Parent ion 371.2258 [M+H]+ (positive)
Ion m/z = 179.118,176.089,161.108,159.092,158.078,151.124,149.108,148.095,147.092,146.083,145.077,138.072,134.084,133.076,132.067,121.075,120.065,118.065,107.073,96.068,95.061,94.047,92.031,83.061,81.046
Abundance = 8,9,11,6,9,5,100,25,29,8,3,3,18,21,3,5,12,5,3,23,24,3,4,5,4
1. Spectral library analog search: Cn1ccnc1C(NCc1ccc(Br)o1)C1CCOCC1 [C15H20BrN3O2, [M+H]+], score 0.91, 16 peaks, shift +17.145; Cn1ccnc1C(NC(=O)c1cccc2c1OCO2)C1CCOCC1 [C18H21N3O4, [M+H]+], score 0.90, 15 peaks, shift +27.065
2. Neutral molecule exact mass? 370.2180
3. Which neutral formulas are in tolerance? C13H26N10O3 (-1.1 ppm), C18H28F2N4O2 (+1.3 ppm), C16H33F2N2O3P (-3.1 ppm), C17H36Cl2N2O2 (+8.5 ppm), C16H36ClN2O3P (+9.0 ppm); 46 CHNOPSFCl formulas within 10 ppm
4. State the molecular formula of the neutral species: C18H28F2N4O2
5. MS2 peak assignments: 149.108 C9H13N2+, 148.095 C7H12F2N+, 147.092 C9H11N2+
6. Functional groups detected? amide, tertiary amine, piperidine, imidazole
7. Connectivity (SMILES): Cn1ccnc1C(NC(=O)C1CCN(CC(F)F)CC1)C1CCOCC1
8. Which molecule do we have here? 1-(2,2-difluoroethyl)-N-[(1-methyl-1H-imidazol-2-yl)(oxan-4-yl)methyl]piperidine-4-carboxamide
9. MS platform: Bruker timsTOF Pro 2
10. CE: 60 eV
11. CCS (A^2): 182.5
